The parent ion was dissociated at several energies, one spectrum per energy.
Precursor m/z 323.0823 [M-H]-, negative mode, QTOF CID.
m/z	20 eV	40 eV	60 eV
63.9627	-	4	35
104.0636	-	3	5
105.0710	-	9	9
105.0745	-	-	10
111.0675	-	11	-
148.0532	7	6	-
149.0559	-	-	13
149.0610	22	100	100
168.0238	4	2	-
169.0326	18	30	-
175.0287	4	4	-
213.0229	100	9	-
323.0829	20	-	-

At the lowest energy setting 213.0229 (C9H9O4S-) is the base peak; at the highest, 149.0610 (C9H9O2-) is.
- Which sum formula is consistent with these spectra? C13H16N4O4S
- What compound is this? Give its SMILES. Cc1cc(C)c(S(=O)(=O)Nc2nnn(C)c2C)cc1C(=O)O
- Name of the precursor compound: 5-[(1,5-dimethyl-1H-1,2,3-triazol-4-yl)sulfamoyl]-2,4-dimethylbenzoic acid
